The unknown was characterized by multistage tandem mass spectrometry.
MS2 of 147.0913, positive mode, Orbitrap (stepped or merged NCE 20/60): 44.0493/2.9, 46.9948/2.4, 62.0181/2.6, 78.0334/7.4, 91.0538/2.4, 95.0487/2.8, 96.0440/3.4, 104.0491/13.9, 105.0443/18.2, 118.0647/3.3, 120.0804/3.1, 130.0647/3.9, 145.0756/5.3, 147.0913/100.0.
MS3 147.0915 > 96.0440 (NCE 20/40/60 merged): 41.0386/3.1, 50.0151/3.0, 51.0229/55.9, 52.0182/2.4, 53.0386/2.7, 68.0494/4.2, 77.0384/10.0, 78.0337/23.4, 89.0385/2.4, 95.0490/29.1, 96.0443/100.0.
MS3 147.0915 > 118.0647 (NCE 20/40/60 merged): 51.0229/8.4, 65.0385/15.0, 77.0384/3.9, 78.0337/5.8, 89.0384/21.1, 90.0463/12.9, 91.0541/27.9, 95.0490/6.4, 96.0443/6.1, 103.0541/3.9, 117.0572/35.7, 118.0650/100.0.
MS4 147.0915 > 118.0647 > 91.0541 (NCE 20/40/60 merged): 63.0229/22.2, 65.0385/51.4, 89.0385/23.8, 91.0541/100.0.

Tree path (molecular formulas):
C9H11N2+ -(CH3N)-> C8H8N+ -(CHN)-> C7H7+
Which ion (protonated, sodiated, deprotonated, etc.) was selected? [M+H]+. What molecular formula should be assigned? C9H10N2. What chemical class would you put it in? Organoheterocyclic compounds > Pyridines and derivatives. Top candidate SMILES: c1cncc(C2=NCCC2)c1. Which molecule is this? Myosmine. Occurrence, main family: Solanaceae.
